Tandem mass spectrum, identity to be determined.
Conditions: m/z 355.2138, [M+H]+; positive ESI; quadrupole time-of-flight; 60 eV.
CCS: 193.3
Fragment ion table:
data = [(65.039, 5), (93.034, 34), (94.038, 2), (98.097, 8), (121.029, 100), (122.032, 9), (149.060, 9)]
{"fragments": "149.060 C9H9O2+, 121.029 C7H5O2+, 98.097 C6H12N+, 93.034 C6H5O+, 65.039 C5H5+", "formula": "C20H26N4O2", "rdbe": "10", "smiles": "CCOc1ccc(C(=O)N(Cc2cncnc2)C2CCCNCC2)cc1"}
